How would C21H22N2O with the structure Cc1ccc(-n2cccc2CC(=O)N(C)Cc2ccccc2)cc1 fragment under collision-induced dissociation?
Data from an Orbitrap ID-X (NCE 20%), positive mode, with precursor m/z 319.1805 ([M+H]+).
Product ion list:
               Mass  relative abundance
            91.0540                 298
           122.0962                 327
           170.0963                 456
           197.0834                  32
           241.1333                  35
           246.1277                 161
           260.1432                 999
           288.1382                 167
           319.1800                 418
